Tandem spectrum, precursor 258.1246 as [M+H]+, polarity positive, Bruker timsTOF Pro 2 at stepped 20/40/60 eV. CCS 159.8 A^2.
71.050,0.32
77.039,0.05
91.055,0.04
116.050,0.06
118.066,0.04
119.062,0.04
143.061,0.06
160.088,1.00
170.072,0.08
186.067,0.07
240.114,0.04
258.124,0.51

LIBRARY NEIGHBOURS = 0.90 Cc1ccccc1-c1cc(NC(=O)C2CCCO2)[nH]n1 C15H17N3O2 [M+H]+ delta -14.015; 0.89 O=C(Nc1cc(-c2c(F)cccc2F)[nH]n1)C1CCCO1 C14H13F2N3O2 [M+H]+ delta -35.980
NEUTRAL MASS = 257.1164
FORMULA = C14H15N3O2
FRAGMENTS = 170.072 C10H8N3+, 160.088 C9H10N3+, 71.050 C4H7O+
SMILES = O=C(Nc1ccn(-c2ccccc2)n1)C1CCCO1
